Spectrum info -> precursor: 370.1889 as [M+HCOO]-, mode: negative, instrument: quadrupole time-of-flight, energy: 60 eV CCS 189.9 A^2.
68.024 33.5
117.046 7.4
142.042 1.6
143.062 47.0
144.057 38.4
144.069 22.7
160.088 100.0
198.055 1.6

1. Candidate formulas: C15H32FNOS2 (-0.7 ppm), C18H23N5O (+1.3 ppm), C17H28ClN3O (-4.3 ppm), C12H28ClN5O3 (+8.1 ppm), C15H33ClNO2P (-9.4 ppm); 22 CHNOPSFCl formulas within 10 ppm
2. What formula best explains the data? C18H23N5O
3. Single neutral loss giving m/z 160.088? C10H14N2O3
4. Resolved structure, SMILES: CC(NC(=O)NC(C1CC1)C1CC1)c1cccc(-n2cncn2)c1
